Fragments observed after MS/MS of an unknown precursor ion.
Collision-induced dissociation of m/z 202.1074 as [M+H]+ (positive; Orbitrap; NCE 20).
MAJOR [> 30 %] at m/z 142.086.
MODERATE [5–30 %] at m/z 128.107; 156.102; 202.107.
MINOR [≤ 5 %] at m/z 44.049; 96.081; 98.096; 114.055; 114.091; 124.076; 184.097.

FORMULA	C9H15NO4
SMILES	COC1CCCCN(CC(=O)O)C1=O
